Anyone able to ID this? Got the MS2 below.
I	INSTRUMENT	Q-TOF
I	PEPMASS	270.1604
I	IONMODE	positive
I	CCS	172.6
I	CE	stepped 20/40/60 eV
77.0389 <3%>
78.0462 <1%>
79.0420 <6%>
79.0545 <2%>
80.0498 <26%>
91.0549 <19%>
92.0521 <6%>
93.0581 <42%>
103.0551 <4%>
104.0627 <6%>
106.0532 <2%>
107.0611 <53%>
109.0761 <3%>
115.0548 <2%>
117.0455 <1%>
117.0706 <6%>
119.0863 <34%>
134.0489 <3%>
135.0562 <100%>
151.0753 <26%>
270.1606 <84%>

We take [M+H]+, so the intact neutral weighs 270.1604 - 1.0073 = 269.1531 Da.
With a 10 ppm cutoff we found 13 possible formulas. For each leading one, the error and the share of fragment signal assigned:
C8H21ClFN7 +0.1 ppm, 66%
C16H19N3O +1.2 ppm, 98%
C13H20FN3O2 -3.1 ppm, 97%
C9H16FN9 +6.9 ppm, 61%
Rather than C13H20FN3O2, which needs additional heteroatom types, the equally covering C16H19N3O is selected (+1.2 ppm, RDBE 9).
Fragment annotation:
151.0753 C7H9N3O+, loss of C9H11
135.0562 C7H7N2O+, loss of C9H13N
119.0863 C9H11+, loss of C7H9N3O
107.0611 C6H7N2+, loss of C10H13NO
93.0581 C6H7N+, loss of C10H13N2O
Suggested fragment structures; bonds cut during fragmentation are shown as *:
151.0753 *NC(=O)NCc1ccncc1
135.0562 *C(=O)NCc1ccncc1
119.0863 *Cc1ccc(CC)cc1
107.0611 *NCc1ccncc1
We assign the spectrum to 3-[(4-ethylphenyl)methyl]-1-[(pyridin-4-yl)methyl]urea, formula C16H19N3O, SMILES CCc1ccc(CNC(=O)NCc2ccncc2)cc1.
